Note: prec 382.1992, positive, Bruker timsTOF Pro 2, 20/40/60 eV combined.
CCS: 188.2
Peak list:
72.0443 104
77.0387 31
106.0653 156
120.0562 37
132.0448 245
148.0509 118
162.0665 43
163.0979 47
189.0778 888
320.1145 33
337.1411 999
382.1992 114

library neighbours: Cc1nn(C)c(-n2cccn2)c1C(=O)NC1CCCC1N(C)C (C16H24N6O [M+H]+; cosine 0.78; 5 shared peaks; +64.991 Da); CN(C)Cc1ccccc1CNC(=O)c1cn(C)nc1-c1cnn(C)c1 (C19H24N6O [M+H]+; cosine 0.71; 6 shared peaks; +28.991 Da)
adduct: [M+H]+
candidate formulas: C19H23N7O2 (+1.6 ppm), C13H25F2N7O4 (-4.4 ppm), C12H28N7O5P (+7.8 ppm), C13H27F4N3O5 (+8.5 ppm); 57 CHNOPSFCl formulas within 10 ppm
formula: C19H23N7O2
fragments: 337.1411 C17H17N6O2+, 189.0778 C9H9N4O+, 132.0448 C8H6NO+
neutral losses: C2H7N (dimethylamine or ethylamine) to 337.1411
smiles: c1cc(CNC(=O)c2cn(C)nc2-c2cnn(C)c2)cc(NC(=O)N(C)C)c1
